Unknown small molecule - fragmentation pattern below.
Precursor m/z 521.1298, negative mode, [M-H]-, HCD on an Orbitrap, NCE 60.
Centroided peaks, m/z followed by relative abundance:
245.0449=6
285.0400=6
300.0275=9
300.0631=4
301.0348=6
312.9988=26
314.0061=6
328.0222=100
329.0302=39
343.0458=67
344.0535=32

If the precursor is [M-H]-, then M = 521.1298 + 1.0073 = 522.1371 Da.
293 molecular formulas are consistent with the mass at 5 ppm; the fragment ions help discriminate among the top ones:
C25H25ClF2N2O6 +0.3 ppm, 99%
C22H22N10O2S2 +0.4 ppm, 100%
C24H26O13 -0.5 ppm, 100%
C21H22Cl2F2N10 -0.6 ppm, 99%
C24H25F2N2O7P +0.6 ppm, 99%
Coverage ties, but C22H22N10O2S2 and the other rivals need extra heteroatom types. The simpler C24H26O13 is right (-0.5 ppm; RDBE 12).
The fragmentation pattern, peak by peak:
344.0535 C17H12O8-, loss of C7H13O5
343.0458 C17H11O8-, loss of C7H14O5
301.0348 C15H9O7-, loss of C9H16O6
300.0631 C16H12O6-, loss of C8H13O7
300.0275 C15H8O7-, loss of C9H17O6
245.0449 C13H9O5-, loss of C11H16O8
What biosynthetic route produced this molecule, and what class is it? Shikimates and Phenylpropanoids; Isoflavonoids
Taxonomic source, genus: Iris
The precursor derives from Iridin (C24H26O13), SMILES COc1cc(-c2coc3cc(OC4OC(CO)C(O)C(O)C4O)c(OC)c(O)c3c2=O)cc(O)c1OC.
